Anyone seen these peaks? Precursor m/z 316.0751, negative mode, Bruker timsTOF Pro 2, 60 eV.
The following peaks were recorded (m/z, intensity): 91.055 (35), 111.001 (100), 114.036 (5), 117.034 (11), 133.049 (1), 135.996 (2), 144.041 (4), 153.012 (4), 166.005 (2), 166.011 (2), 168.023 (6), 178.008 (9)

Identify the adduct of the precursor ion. [M-H]-
Report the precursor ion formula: C17H15ClNO3-
Mass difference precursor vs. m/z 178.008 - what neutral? C8H10O2
Predicted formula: C17H16ClNO3
Please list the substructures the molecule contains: carboxylic acid; amide; benzene ring; aryl chloride
Suggested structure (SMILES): O=C(O)CN(CCc1ccccc1)C(=O)c1ccc(Cl)cc1
Putative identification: 2-[1-(4-chlorophenyl)-N-(2-phenylethyl)formamido]acetic acid
